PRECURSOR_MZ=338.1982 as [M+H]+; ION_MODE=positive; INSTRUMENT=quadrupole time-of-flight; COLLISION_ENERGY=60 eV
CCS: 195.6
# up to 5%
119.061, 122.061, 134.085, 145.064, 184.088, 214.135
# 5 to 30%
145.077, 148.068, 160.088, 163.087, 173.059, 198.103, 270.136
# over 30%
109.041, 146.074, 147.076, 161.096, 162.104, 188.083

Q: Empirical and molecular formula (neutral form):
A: C19H23N5O
Q: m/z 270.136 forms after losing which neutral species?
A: C5H8
Q: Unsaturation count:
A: 11
Q: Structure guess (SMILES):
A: n1(C2CCCC2)ncc(C(=O)Nc2ccc3c(c2)nc(C)n3C)c1C
